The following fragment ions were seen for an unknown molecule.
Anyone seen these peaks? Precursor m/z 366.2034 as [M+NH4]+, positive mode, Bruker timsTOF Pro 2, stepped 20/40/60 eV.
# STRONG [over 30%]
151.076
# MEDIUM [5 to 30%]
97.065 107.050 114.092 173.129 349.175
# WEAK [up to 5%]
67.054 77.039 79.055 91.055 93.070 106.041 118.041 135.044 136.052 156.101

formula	C19H20N6O
smiles	c1ccccc1-n1cc(C(=O)NC2CCN(c3ncccn3)CC2)cn1
